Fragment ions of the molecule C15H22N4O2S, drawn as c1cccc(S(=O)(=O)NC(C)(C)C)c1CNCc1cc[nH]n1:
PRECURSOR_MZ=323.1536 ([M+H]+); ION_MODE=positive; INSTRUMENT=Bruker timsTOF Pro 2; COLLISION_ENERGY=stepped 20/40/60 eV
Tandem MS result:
<peaks>
81.0453;75 [C4H5N2+]
90.0343;3
97.0112;3 [C5H5S+]
109.0114;14 [C6H5S+]
125.0065;7 [C6H5OS+]
134.0066;42 [C7H4NS+]
152.0177;10 [C7H6NOS+]
153.0013;6 [C7H5O2S+]
170.0278;58 [C7H8NO2S+]
171.0928;2 [C11H11N2+]
187.0546;27
250.0653;68 [C11H12N3O2S+]
267.0918;100 [C11H15N4O2S+]
323.1544;73 [C15H23N4O2S+]
</peaks>
